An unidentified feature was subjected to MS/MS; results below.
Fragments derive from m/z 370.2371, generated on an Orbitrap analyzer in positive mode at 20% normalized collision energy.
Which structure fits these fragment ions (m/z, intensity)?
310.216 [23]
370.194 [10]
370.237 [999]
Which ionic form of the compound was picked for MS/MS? [M+H]+
What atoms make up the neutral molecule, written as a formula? C23H31NO3
Propose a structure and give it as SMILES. C#CC1(OC(C)=O)CCC2C3CCC4=CC(=NO)CCC4C3CCC21CC
Name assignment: Norgestimate
